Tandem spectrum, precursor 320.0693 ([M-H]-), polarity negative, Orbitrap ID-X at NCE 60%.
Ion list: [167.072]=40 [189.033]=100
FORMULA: C16H16ClNO4
SMILES: CCOC(=O)c1cc(-c2cc(Cl)ccc2C(=O)O)n(C)c1C
